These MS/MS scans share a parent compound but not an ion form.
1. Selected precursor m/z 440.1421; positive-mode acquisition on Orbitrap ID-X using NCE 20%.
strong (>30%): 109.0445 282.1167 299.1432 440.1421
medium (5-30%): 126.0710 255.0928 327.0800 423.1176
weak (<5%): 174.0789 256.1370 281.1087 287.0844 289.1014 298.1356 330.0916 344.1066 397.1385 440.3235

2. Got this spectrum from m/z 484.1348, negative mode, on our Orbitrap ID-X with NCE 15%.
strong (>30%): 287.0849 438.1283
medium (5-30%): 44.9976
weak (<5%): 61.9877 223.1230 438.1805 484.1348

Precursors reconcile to 439.1348 from 440.1421 as [M+H]+, 439.1366 from 484.1348 as [M+HCOO]-.
{"formula": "C23H22FN3O3S", "fragments": "from the [M+H]+ precursor, 423.1176 C23H20FN2O3S+, 327.0800 C17H15N2O3S+, 255.0928 C15H12FN2O+, 126.0710 C7H9FN+, 109.0445 C7H6F+", "smiles": "O=C(NCc1ccc(F)cc1)Nc1ccc2c(c1)N(S(=O)(=O)c1ccccc1)CCC2"}
